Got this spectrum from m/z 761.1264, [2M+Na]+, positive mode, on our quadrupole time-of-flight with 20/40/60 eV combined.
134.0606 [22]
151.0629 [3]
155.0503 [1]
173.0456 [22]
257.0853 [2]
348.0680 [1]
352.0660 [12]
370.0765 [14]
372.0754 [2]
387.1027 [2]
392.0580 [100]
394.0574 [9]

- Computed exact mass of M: 369.0682
- What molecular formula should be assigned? C16H16FNO6S
- SMILES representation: COc1cc(F)c(S(=O)(=O)Nc2c(C)cccc2C(=O)O)cc1OC
